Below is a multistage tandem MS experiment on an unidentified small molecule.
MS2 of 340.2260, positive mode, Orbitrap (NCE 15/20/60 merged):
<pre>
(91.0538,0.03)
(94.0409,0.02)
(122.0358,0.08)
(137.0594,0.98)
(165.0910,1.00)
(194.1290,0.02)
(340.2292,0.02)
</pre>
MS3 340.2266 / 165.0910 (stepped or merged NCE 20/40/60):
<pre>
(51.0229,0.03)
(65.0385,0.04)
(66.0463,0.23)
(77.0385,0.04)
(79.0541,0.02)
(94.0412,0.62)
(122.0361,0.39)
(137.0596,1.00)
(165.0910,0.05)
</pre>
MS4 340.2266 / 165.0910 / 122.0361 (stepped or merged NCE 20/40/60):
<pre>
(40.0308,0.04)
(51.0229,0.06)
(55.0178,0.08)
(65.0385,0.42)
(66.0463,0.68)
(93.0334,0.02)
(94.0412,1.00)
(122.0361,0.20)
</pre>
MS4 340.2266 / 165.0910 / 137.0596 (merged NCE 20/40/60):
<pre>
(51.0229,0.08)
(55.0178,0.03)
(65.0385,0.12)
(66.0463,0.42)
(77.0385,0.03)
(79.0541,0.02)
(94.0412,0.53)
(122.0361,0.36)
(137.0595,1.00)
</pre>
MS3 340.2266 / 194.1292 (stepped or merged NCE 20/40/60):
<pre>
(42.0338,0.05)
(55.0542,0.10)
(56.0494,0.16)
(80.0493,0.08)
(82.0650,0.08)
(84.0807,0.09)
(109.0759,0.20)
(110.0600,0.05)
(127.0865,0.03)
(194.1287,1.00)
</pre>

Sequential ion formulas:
C22H30NO2+, minus C12H17N gives C10H13O2+, minus C3H7 gives C7H6O2+
C22H30NO2+, minus C12H17N gives C10H13O2+, minus C2H4 gives C8H9O2+
Question: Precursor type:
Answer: [M+H]+
Question: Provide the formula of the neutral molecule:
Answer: C22H29NO2
Question: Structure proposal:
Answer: c1(OC)cc(CNCC2(c3ccccc3)CCCC2)ccc1OCC
